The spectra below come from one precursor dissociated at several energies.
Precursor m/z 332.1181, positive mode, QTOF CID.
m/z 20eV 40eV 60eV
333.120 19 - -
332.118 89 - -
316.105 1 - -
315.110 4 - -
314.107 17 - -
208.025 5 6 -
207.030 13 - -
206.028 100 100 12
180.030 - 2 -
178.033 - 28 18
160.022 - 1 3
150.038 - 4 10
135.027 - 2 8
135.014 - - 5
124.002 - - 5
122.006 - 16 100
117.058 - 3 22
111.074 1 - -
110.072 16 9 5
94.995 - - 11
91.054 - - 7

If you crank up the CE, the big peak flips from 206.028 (C10H8NO2S+) to 122.006 (C6H4NS+).
1. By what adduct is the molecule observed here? [M+H]+
2. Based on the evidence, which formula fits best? C15H17N5O2S
3. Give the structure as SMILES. C(=O)(NCCc1n[nH]c(C)n1)c1ccc2c(c1)NC(=O)C(C)S2
4. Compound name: 2-methyl-N-[2-(5-methyl-1H-1,2,4-triazol-3-yl)ethyl]-3-oxo-3,4-dihydro-2H-1,4-benzothiazine-6-carboxamide
